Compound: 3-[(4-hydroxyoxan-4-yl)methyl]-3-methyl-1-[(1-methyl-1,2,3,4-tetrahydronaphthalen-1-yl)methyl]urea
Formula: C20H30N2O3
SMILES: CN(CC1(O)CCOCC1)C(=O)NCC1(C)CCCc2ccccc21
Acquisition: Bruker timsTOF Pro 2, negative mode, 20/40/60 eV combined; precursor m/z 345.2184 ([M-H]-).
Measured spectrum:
"86.061","46" "C4H8NO-"
"96.081","2" "C6H10N-"
"126.093","16" "C7H12NO-"
"144.103","97" "C7H14NO2-"
"345.219","100" "C20H29N2O3-"
CCS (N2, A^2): 187.3
